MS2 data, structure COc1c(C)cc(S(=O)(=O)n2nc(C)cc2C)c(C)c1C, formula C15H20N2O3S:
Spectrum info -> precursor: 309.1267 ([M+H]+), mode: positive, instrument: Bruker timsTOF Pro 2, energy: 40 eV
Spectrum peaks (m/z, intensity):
77.0399	222
79.0557	239
81.0708	66
91.0553	999
93.0709	316
103.0554	206
105.0709	883
115.0554	148
116.0631	270
117.0706	186
119.0502	75
119.0864	886
121.0655	91
121.1022	557
129.0710	102
131.0867	210
133.0665	63
134.0736	328
149.0972	436
165.0918	119
CCS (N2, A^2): 168.5
